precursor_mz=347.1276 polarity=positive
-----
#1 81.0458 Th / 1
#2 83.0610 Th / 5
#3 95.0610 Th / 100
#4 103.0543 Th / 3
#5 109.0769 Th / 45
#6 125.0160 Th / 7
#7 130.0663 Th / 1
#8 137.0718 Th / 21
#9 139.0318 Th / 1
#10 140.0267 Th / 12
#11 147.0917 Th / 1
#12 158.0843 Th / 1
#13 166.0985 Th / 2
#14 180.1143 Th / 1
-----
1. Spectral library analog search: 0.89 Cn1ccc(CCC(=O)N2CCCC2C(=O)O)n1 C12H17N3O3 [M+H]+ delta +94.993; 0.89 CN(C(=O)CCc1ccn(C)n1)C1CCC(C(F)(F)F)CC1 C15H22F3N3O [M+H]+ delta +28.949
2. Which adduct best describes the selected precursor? [M+H]+
3. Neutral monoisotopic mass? 346.1197
4. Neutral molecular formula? C17H19ClN4O2
5. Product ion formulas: 140.0267 C7H7ClN+; 137.0718 C7H9N2O+; 125.0160 C7H6Cl+; 109.0769 C6H9N2+; 95.0610 C5H7N2+
6. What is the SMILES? c1(C2C(=O)NCCN2C(=O)CCc2cncn2C)ccccc1Cl
7. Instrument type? Bruker timsTOF Pro 2
8. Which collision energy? 60 eV
9. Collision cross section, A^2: 179.0
